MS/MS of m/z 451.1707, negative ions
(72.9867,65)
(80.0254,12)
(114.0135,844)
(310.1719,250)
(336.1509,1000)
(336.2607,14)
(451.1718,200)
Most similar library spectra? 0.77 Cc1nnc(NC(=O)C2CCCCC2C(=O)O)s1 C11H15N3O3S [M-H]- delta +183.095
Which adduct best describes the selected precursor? [M-H]-
Neutral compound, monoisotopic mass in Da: 452.1777
Possible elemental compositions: C18H28N8O2S2 (+0.7 ppm), C20H23F3N6O3 (-0.9 ppm), C26H21FN6O (+4.2 ppm), C16H27F2N6O5P (+6.9 ppm), C16H34FO11P (-9.5 ppm); 238 CHNOPSFCl formulas within 10 ppm
Determine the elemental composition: C18H28N8O2S2
Assigned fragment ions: 336.1509 C15H22N5O2S-; 310.1719 C14H24N5OS-; 114.0135 C3H4N3S-
Any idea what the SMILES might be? Cc1nnc(NC(=O)NCC2(C)CC(NC(=O)Nc3nnc(C)s3)CC(C)(C)C2)s1
Which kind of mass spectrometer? Bruker timsTOF Pro 2
Energy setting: stepped 20/40/60 eV
CCS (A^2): 211.7
